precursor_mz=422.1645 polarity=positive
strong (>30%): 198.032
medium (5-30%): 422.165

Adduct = [M+H]+
Candidate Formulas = C12H27ClF2N7O3P (+0.6 ppm), C21H25ClFN3O3 (+0.9 ppm), C20H25FN3O4P (+1.3 ppm), C19H21F2N5O4 (+2.5 ppm), C14H27F3N3O6P (-4.1 ppm); 78 CHNOPSFCl formulas within 5 ppm
Formula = C21H25ClFN3O3
Rdbe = 10
Class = Benzenoids > Phenol ethers > Aminophenyl ethers
Smiles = CCOc1cc(N)c(Cl)cc1C(=O)NCC1CN(Cc2ccc(F)cc2)CCO1
Name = Mosapride
Instrument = Orbitrap ID-X
Collision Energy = NCE 20%
